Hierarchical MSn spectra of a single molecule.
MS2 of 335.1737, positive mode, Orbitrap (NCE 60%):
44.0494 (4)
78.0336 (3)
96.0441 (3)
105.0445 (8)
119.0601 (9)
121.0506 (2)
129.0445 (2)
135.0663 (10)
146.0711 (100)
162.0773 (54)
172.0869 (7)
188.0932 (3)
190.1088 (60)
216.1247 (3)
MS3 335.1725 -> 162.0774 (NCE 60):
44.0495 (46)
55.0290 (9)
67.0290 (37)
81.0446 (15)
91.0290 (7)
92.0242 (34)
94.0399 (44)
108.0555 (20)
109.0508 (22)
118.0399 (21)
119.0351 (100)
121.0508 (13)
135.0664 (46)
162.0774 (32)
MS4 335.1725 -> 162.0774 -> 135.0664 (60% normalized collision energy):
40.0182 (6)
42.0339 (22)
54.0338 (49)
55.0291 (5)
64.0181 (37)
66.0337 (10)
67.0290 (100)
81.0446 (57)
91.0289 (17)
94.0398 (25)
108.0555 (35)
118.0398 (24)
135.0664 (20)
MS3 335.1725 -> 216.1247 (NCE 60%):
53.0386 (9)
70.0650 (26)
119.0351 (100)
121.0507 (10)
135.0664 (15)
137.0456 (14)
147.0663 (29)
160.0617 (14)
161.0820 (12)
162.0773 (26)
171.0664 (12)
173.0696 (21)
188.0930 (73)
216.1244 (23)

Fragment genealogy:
C17H19N8+ -(C10H11N3)-> C7H8N5+ -(CHN)-> C6H7N4+
C17H19N8+ -(C6H5N3)-> C11H14N5+
Q: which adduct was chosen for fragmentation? [M+H]+. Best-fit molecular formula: C17H18N8. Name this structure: 2-[4-(9-ethyl-9H-purin-6-yl)piperazin-1-yl]pyridine-3-carbonitrile. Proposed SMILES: CCn1cnc2c(N3CCN(c4ncccc4C#N)CC3)ncnc21.
